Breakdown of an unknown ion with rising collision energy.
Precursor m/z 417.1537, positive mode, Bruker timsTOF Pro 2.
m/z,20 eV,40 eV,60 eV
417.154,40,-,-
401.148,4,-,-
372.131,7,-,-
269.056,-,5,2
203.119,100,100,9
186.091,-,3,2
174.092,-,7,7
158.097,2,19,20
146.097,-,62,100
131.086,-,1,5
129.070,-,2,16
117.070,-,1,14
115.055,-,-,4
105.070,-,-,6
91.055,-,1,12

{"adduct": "[M+H]+", "fragments": "158.097 C11H12N+, 146.097 C10H12N+, 129.070 C10H9+, 117.070 C9H9+, 91.055 C7H7+", "formula": "C21H19F3N4O2", "smiles": "NC(=O)C1(c2ccccc2)CCN(Cc2nc(-c3cccc(C(F)(F)F)c3)no2)C1"}
